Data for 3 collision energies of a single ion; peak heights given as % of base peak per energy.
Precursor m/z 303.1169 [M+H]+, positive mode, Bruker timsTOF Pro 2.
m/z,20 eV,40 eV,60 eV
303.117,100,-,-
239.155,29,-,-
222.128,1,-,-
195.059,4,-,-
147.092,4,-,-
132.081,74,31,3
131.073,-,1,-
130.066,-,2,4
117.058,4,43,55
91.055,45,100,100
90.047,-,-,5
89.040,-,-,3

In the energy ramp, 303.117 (C16H19N2O2S+) starts as the base peak and 91.055 (C7H7+) ends as it.
{"formula": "C16H18N2O2S", "smiles": "c1cccc(CS(=O)(=O)NCC2(c3ccccn3)CC2)c1"}
